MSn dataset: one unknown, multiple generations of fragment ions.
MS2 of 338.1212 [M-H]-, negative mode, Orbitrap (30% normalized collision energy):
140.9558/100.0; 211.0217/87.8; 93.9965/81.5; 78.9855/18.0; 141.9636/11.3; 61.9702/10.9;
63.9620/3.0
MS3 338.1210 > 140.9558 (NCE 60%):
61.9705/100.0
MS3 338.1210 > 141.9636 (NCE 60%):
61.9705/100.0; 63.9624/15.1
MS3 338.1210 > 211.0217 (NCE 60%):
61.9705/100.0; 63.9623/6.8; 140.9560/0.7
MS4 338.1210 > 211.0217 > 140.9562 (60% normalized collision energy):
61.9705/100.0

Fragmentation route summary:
C12H24N3O4S2- -(C11H21N2O)-> CH3NO3S2-
C12H24N3O4S2- -(C11H20N2O)-> CH4NO3S2-
C12H24N3O4S2- -(C7H13NO)-> C5H11N2O3S2- -(C4H8N)-> CH3NO3S2-
Question: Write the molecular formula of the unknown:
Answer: C12H25N3O4S2
Question: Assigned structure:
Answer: CCC(C)(C)CNC(=O)N1CCS(=O)(=NS(C)(=O)=O)CC1
